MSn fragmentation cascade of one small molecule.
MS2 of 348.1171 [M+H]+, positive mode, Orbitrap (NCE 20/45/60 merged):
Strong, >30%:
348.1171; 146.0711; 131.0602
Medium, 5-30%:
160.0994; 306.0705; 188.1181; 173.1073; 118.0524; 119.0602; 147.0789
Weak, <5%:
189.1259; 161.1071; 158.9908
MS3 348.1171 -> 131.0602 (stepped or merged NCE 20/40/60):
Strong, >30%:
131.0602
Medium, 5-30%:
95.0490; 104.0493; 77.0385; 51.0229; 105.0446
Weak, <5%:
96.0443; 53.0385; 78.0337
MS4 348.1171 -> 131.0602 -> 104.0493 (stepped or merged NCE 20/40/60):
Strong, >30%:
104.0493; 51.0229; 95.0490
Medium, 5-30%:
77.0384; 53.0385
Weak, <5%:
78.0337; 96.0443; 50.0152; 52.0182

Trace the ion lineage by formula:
C17H19FN3O2S+ -(C9H12FNO2S)-> C8H7N2+ -(CHN)-> C7H6N+
Formula	C17H18FN3O2S
Smiles	CCCn1cnc2cc(CNS(=O)(=O)c3ccc(F)cc3)ccc21
Name	4-FLUORO-N-[(1-PROPYL-1H-1,3-BENZODIAZOL-5-YL)METHYL]BENZENE-1-SULFONAMIDE
